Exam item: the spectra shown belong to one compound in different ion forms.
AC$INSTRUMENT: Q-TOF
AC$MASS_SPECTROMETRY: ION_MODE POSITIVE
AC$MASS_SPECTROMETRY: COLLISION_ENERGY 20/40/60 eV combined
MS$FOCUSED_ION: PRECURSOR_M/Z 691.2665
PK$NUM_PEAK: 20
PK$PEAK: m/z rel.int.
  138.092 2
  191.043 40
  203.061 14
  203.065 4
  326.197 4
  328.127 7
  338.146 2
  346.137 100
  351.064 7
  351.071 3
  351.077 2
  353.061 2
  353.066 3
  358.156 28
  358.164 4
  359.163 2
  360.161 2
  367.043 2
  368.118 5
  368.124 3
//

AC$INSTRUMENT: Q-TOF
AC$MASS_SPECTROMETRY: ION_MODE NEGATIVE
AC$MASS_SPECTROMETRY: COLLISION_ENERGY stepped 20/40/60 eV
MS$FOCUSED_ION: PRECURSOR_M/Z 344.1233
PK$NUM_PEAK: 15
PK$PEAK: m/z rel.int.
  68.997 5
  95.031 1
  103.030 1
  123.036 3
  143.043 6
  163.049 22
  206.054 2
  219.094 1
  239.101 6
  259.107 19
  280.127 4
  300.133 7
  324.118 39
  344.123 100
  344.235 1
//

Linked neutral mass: 345.1296 from 691.2665 as [2M+H]+; 345.1306 from 344.1233 as [M-H]-
Question: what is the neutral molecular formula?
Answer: C15H18F3N3O3
Question: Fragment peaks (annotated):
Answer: from the [M-H]- precursor, 324.118 C15H16F2N3O3-; 300.133 C14H17F3N3O-; 259.107 C12H14F3N2O-; 239.101 C12H13F2N2O-; 163.049 C6H6F3N2-
Question: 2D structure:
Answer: Cc1nn(CC(F)(F)F)cc1C(=O)N1CCC2(CC1)CC2C(=O)O
Question: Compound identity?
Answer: 6-[3-methyl-1-(2,2,2-trifluoroethyl)-1H-pyrazole-4-carbonyl]-6-azaspiro[2.5]octane-1-carboxylic acid
